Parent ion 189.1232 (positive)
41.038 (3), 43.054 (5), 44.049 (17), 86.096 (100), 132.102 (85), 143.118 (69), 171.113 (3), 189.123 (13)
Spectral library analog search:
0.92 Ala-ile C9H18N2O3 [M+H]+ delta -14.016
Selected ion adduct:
[M+H]+
Neutral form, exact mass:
188.1161
Proposed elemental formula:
C8H16N2O3
Fragment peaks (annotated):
143.118 C7H15N2O+; 132.102 C6H14NO2+; 86.096 C5H12N+; 44.049 C2H6N+; 43.054 C3H7+
DBE:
2
Which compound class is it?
Organic acids and derivatives / Carboxylic acids and derivatives
Which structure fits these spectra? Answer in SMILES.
CC(C)CC(NC(=O)CN)C(=O)O
Compound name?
Glycyl-L-leucine
Which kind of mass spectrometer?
Orbitrap ID-X
Which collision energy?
merged NCE 15/20/60
